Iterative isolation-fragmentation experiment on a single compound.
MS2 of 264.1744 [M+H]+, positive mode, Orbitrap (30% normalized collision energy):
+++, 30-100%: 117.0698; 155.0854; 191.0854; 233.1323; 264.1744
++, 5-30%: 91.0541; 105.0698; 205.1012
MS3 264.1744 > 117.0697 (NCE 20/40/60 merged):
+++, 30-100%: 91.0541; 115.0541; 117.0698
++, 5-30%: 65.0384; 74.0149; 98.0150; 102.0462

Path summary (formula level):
C19H22N+ -(C10H13N)-> C9H9+
Question: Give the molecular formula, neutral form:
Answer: C19H21N
Question: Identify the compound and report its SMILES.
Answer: CNCCCC1c2ccccc2C=Cc2ccccc21
Question: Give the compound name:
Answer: protriptyline
